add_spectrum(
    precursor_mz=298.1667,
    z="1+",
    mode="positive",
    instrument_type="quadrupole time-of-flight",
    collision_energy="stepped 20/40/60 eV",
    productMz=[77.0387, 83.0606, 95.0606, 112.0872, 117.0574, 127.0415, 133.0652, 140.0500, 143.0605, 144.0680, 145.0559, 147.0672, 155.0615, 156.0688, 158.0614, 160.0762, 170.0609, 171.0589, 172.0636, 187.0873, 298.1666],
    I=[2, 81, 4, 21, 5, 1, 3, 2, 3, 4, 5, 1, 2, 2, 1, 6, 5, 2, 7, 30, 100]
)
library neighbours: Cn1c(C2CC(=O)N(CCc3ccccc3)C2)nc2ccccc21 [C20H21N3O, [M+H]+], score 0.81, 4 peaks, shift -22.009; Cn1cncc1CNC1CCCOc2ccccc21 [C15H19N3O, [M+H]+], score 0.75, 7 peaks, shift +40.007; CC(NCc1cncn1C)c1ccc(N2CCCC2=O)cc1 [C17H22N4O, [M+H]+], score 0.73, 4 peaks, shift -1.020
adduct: [M+H]+
formula: C16H19N5O
groups: methoxy; secondary amine; benzene ring; imidazole; pyrazole
name: {[3-(4-methoxyphenyl)-1H-pyrazol-4-yl]methyl}[(1-methyl-1H-imidazol-5-yl)methyl]amine
smiles: COc1ccc(-c2n[nH]cc2CNCc2cncn2C)cc1
